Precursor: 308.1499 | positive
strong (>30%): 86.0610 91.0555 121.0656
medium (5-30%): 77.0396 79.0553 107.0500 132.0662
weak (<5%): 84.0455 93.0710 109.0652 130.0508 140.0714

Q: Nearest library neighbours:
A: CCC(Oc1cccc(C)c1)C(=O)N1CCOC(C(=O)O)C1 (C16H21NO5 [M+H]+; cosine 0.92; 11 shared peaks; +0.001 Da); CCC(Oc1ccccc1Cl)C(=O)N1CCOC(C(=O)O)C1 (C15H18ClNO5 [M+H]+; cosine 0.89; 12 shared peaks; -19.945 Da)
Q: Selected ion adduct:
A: [M+H]+
Q: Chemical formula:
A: C16H21NO5
Q: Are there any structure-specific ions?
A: 77.0396 = phenyl
Q: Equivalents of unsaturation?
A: 7
Q: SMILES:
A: OC(=O)C1CN(C(=O)C(CC)Oc2ccccc2C)CCO1
Q: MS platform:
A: Bruker timsTOF Pro 2
Q: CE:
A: 60 eV
Q: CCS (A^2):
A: 169.3
